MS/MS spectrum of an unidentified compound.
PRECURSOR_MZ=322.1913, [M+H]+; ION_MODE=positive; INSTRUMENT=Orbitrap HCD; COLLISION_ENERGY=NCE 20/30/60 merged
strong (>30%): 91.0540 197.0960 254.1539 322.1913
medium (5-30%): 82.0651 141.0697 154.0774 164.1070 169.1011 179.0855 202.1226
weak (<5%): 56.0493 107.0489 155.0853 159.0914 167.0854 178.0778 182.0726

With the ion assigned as [M+H]+, the free molecule has mass 322.1913 - 1.0073 = 321.1840.
5 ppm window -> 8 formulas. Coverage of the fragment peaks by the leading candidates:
C20H23N3O -0.3 ppm, 100%
C10H21F2N9O +1.0 ppm, 97%
C12H25ClFN7 -1.2 ppm, 56%
C20H23N3O is favoured by the fragmentation data (-0.3 ppm; RDBE 11).
So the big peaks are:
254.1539 C17H20NO+, loss of C3H4N2
197.0960 C14H13O+, loss of C6H11N3
179.0855 C14H11+, loss of C6H13N3O
169.1011 C13H13+, loss of C7H11N3O
164.1070 C10H14NO+, loss of C10H10N2
154.0774 C12H10+, loss of C8H14N3O
91.0540 C7H7+, loss of C13H17N3O; benzyl/tropylium
Portions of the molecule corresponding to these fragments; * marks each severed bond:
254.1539 *CCCNCc1cccc(OCc2ccccc2)c1
197.0960 *Cc1cccc(OCc2ccccc2)c1
91.0540 *Cc1ccccc1
Our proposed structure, c1ccc(COc2cccc(CNCCCn3ccnc3)c2)cc1, matches the formula C20H23N3O.
